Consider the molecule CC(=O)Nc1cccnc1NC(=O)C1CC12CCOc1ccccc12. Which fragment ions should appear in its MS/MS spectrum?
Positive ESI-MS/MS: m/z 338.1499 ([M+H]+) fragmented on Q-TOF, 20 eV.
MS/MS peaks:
152.082 100
187.076 74
338.151 22
159.081 20
296.140 15
110.072 15
320.140 3
134.072 2
